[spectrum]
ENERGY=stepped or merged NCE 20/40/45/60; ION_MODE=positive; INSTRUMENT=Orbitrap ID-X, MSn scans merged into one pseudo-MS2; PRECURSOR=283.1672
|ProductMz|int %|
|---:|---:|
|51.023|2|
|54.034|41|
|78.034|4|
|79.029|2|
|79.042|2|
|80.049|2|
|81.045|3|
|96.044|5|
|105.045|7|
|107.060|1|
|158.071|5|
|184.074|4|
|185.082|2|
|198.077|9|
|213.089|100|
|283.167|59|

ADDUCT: [M+H]+
FORMULA: C15H18N6
PRECURSOR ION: C15H19N6+
FRAGMENTS: 213.089 C10H9N6+; 198.077 C10H8N5+; 78.034 C5H4N+; 54.034 C3H4N+
GROUPS: pyridine
SMILES: CCC(CC)Nc1ccc2nnc(-c3ccccn3)n2n1
